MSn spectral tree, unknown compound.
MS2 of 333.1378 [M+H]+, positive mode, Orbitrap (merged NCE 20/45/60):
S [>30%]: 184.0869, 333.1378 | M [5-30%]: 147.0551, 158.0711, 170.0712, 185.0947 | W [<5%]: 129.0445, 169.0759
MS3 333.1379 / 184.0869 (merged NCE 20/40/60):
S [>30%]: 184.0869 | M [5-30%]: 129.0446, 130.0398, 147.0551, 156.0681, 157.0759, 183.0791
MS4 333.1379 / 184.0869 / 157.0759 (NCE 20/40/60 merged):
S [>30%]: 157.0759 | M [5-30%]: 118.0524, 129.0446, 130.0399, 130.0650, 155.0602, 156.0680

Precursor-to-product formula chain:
C16H21N4O2S+, minus C5H11NO2S gives C11H10N3+, minus CHN gives C10H9N2+
Question: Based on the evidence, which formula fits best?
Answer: C16H20N4O2S
Question: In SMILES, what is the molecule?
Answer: CN(CC1CN(c2cnc3ccccc3n2)C1)S(=O)(=O)C1CC1
